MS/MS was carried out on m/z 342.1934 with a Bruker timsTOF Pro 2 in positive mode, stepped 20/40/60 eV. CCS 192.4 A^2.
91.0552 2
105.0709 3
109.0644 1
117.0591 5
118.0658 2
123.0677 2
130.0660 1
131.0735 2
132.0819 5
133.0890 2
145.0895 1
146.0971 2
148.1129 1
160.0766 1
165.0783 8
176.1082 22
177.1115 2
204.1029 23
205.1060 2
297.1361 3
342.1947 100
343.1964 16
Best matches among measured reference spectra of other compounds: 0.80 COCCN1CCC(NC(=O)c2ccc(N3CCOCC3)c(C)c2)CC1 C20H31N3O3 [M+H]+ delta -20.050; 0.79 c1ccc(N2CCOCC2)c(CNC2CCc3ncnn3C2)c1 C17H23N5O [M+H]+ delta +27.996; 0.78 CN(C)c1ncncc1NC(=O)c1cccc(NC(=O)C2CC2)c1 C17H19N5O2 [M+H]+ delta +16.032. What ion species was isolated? [M+H]+. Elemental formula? C18H23N5O2. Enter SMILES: Cc1ccc(C(=O)Nc2cncnc2N(C)C)cc1N1CCOCC1.
